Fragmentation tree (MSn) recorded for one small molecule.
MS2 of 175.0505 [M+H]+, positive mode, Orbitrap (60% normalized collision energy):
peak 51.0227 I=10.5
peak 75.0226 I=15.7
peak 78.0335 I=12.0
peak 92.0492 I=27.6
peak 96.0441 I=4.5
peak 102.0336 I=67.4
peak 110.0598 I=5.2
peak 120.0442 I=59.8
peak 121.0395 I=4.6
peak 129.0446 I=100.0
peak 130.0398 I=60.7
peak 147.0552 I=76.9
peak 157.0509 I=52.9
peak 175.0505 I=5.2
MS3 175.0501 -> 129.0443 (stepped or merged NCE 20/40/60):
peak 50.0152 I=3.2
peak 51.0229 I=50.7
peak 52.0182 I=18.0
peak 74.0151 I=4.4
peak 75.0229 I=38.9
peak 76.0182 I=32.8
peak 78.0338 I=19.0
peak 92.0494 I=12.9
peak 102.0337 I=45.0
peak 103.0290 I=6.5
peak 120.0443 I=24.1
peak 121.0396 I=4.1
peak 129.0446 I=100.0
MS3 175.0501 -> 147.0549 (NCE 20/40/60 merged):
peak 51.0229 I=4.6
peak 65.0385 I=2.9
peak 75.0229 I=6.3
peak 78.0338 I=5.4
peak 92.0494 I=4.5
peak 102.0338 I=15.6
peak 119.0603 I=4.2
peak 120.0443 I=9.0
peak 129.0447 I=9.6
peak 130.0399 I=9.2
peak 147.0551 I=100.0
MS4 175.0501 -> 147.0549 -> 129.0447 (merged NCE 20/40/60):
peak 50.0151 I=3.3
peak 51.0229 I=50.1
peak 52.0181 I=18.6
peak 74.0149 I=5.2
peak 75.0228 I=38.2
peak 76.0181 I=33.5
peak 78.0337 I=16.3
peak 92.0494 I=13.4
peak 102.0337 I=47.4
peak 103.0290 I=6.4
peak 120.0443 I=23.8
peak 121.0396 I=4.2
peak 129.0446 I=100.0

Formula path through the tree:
C9H7N2O2+ -(CH2O2)-> C8H5N2+
C9H7N2O2+ -(CO)-> C8H7N2O+ -(H2O)-> C8H5N2+
{"formula": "C9H6N2O2", "smiles": "O=C(O)c1cccc2nccnc12", "name": "quinoxaline-5-carboxylic acid"}
